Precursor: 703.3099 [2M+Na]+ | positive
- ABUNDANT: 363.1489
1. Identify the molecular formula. C20H21FN2O2
2. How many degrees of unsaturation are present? 11
3. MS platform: Bruker timsTOF Pro 2
4. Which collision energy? 40 eV
5. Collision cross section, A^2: 256.1
